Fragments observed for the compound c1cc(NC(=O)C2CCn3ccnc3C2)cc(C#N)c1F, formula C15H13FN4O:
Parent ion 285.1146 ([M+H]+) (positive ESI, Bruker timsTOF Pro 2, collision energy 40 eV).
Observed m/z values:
81.045 / 3 (C4H5N2+); 106.053 / 10 (C6H6N2+); 119.061 / 10 (C7H7N2+); 121.077 / 100; 149.071 / 3 (C8H9N2O+); 285.115 / 10 (C15H14FN4O+)
